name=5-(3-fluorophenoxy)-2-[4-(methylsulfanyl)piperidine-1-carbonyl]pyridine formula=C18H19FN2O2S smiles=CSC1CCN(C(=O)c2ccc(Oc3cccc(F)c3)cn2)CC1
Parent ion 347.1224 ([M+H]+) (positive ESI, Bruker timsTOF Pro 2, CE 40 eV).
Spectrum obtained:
- abundant, 30-100%: 188.051
- less abundant, 5-30%: 133.045,216.046
- low abundance, 0-5%: 160.056,206.062
CCS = 185.4
